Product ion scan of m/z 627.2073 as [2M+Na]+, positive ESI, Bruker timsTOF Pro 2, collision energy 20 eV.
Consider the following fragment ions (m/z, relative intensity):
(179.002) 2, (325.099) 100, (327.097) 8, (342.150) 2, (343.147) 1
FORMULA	C16H18N2O2S
